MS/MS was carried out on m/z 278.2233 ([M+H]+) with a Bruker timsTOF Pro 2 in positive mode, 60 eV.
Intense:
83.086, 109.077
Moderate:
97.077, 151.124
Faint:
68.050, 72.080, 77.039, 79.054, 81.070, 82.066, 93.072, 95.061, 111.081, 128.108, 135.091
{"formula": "C16H27N3O", "groups": "amide; pyrazole", "smiles": "C1CCCC(C(=O)NCC(C)Cn2nc(C)cc2C)C1", "name": "N-[3-(3,5-dimethyl-1H-pyrazol-1-yl)-2-methylpropyl]cyclohexanecarboxamide"}
